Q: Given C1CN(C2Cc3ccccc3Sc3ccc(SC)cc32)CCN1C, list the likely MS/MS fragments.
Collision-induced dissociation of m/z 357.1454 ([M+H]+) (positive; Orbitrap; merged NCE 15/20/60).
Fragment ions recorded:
101.1071 64 C5H13N2+
165.0699 36
178.0779 28
198.0498 99 C13H10S+
209.0422 127 C14H9S+
210.0499 628 C14H10S+
224.0657 79 C15H12S+
242.0220 196 C14H10S2+
257.0454 999 C15H13S2+
357.1455 86 C20H25N2S2+
